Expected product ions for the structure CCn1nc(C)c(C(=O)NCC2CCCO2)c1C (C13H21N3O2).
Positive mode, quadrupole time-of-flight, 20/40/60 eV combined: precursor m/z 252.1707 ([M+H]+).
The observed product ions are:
82.029 3 C4H4NO+
82.065 2 C5H8N+
95.061 4 C5H7N2+
97.076 29 C5H9N2+
109.076 3 C6H9N2+
122.048 6 C6H6N2O+
123.056 35 C6H7N2O+
124.100 2 C7H12N2+
125.108 100 C7H13N2+
151.087 48 C8H11N2O+
252.171 65 C13H22N3O2+
CCS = 164.2
